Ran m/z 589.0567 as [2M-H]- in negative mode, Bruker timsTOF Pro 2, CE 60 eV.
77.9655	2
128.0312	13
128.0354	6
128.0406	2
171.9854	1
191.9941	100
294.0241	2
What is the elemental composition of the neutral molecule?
C10H11F2NO5S
Q: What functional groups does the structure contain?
carboxylic acid; alcohol; sulfonamide; benzene ring; aryl fluoride
What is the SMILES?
CC(O)(CNS(=O)(=O)c1cc(F)ccc1F)C(=O)O
